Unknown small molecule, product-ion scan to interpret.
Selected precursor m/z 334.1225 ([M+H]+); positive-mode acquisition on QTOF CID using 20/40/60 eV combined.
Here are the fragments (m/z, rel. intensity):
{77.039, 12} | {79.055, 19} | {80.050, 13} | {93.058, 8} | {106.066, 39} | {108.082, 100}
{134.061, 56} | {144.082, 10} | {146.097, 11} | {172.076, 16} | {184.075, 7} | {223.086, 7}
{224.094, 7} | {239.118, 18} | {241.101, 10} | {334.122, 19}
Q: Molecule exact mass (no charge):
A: 333.1147
Q: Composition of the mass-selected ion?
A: C16H20N3O3S+
Q: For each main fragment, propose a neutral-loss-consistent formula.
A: 239.118 C15H15N2O+, 134.061 C8H8NO+, 108.082 C7H10N+, 106.066 C7H8N+, 80.050 C5H6N+
Q: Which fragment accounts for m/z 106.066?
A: C7H8N+
Q: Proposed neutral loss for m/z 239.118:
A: CH5NO2S
Q: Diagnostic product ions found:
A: 77.039 = phenyl
Q: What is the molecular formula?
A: C16H19N3O3S
Q: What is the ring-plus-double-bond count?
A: 9
Q: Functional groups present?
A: amide; sulfonamide; benzene ring
Q: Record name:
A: 1-cyclopropyl-N-[2-methyl-5-(methylsulfamoyl)phenyl]-1H-pyrrole-2-carboxamide
Q: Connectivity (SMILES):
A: C1CC1n1cccc1C(=O)Nc1cc(S(=O)(=O)NC)ccc1C
